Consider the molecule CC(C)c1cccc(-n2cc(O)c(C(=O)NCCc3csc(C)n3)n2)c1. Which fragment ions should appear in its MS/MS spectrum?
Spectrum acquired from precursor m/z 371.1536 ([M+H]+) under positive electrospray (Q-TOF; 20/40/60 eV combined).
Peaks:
low (below 5%): 104.0500, 128.0337, 130.0657, 131.0719, 146.0968, 159.0605, 169.0434 [C7H9N2OS+], 214.0742 [C12H10N2O2+], 353.1435 [C19H21N4OS+]. mid (5-30%): 85.0110, 91.0547 [C7H7+], 114.0376 [C5H8NS+], 119.0862 [C9H11+], 132.0451, 143.0643 [C6H11N2S+]. high (above 30% of base peak): 126.0377 [C6H8NS+], 229.0978 [C13H13N2O2+], 371.1545 [C19H23N4O2S+].
